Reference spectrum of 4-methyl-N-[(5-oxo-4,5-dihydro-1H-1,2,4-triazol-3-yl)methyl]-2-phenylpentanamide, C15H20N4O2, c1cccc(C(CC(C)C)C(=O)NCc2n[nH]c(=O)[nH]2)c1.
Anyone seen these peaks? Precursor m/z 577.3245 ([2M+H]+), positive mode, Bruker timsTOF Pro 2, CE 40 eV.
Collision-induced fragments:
       MZ    Height
 115.0620       999
 147.1175       709
 289.1667       529
 105.0700       284
  91.0544       248
  98.0354        75
 271.1545        66
CCS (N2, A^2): 248.3
